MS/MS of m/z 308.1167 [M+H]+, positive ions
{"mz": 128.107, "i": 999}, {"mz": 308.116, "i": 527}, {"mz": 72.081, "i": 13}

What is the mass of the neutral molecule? 307.1088. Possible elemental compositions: C15H18ClN3O2 (+2.2 ppm), C10H18ClF4N3O (+6.4 ppm), C8H14F5N5O2 (+8.7 ppm); 41 CHNOPSFCl formulas within 10 ppm. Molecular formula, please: C15H18ClN3O2. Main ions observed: 128.107 C7H14NO+. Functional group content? tertiary amine, benzene ring, pyrimidine, aryl chloride. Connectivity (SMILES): CC1COCCN(Cc2nc3ccc(Cl)cc3c(=O)[nH]2)C1. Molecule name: 6-chloro-2-[(6-methyl-1,4-oxazepan-4-yl)methyl]-3,4-dihydroquinazolin-4-one. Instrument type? Bruker timsTOF Pro 2. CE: 20 eV. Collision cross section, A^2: 170.4.
